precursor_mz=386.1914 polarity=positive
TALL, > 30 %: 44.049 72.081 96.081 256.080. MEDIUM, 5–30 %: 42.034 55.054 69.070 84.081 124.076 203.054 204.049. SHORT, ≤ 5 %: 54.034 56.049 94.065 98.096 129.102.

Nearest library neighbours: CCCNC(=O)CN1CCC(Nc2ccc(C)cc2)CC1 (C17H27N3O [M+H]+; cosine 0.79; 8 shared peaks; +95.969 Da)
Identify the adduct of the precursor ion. [M+H]+
Empirical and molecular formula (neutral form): C16H22F3N7O
What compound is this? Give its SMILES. c12ncnn1c(NC1CCN(CC(=O)NCCC)CC1)cc(C(F)(F)F)n2
Instrument: Orbitrap ID-X
Energy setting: 60% (normalized)
